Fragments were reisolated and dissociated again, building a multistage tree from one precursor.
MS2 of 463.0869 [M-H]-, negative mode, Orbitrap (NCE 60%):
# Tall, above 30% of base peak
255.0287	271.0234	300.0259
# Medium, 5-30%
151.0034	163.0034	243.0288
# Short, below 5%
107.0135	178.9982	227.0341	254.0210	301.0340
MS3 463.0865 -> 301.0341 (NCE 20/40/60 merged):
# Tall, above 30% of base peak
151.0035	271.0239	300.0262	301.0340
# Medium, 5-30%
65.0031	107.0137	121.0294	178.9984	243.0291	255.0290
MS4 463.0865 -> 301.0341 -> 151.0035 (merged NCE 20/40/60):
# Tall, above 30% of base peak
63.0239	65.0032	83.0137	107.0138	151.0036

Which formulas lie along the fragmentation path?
C21H19O12- -(C6H10O5)-> C15H9O7-
Q: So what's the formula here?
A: C21H20O12
Q: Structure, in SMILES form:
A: O=c1c(OC2OC(CO)C(O)C(O)C2O)c(-c2ccc(O)c(O)c2)oc2cc(O)cc(O)c12
